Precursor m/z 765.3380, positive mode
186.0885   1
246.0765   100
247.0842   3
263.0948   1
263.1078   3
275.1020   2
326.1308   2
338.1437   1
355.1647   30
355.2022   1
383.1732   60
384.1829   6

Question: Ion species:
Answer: [2M+H]+
Question: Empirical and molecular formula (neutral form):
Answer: C20H22N4O4
Question: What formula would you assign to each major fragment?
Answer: 355.1647 C20H23N2O4+, 247.0842 C11H11N4O3+, 246.0765 C13H12NO4+
Question: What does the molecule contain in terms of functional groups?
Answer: amide, imide, phenol, benzene ring, alkyne
Question: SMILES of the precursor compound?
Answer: C#CCCC1(CCNC(=O)c2ccc(N3C(=O)CC(C)(C)C3=O)cc2O)N=N1
Question: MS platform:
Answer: Bruker timsTOF Pro 2
Question: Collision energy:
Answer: 20/40/60 eV combined
Question: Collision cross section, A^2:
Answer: 266.8
